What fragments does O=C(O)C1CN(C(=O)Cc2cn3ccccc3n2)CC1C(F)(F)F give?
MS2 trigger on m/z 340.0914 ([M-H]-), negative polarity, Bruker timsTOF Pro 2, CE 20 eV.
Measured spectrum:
peak_list = {122.024: (37, "C6H4NO2-"), 142.030: (47, "C9H4NO-"), 156.057: (304, "C9H6N3-"), 162.035: 21, 182.044: (999, "C6H7F3NO2-"), 236.084: 79, 320.084: (48, "C15H12F2N3O3-"), 340.092: (584, "C15H13F3N3O3-")}
